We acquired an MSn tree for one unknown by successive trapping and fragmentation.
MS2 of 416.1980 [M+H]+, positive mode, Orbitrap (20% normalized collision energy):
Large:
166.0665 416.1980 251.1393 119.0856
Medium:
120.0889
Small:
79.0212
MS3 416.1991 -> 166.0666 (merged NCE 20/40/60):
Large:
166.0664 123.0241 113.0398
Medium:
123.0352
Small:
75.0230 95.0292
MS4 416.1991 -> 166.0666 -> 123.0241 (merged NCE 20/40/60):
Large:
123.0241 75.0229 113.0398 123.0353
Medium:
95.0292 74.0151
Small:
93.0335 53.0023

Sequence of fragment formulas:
C22H27FN3O4+ -(C13H18N2O3)-> C9H9FNO+ -(C2H5N)-> C7H4FO+
{"formula": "C22H26FN3O4", "name": "Flesinoxan", "smiles": "O=C(NCCN1CCN(c2cccc3c2OCC(CO)O3)CC1)c1ccc(F)cc1"}
